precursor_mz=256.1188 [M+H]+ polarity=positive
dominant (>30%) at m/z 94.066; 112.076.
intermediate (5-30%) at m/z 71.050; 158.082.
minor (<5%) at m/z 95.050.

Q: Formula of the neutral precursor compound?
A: C12H17NO5
Q: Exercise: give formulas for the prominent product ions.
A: 112.076 C6H10NO+; 94.066 C6H8N+; 71.050 C4H7O+
Q: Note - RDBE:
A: 5
Q: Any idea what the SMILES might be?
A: C(=O)(C1CCCO1)N1C(C(=O)O)CC2OCCC21
Q: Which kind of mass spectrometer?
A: Bruker timsTOF Pro 2
Q: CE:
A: 40 eV
Q: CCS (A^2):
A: 151.1
